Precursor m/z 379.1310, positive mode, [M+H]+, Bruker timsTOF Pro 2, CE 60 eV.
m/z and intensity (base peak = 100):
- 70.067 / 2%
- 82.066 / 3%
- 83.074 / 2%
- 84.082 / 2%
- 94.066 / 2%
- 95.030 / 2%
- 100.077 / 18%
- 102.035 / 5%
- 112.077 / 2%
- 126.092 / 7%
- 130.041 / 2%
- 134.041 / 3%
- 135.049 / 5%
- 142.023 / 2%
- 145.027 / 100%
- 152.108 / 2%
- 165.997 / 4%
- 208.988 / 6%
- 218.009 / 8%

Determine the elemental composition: C16H21F3N2O3S
Deduced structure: C1(CN2CCOCC2)CCCN1S(=O)(=O)c1ccccc1C(F)(F)F
